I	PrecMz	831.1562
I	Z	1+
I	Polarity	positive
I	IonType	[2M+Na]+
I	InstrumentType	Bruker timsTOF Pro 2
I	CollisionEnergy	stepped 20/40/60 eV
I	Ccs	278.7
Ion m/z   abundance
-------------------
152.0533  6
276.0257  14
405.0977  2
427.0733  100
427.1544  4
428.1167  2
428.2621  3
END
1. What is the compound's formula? C17H19F3N2O2S2
2. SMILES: FC(F)(F)c1ccc(S(=O)(=O)N(C)C2CCCc3nc(C)sc32)cc1C
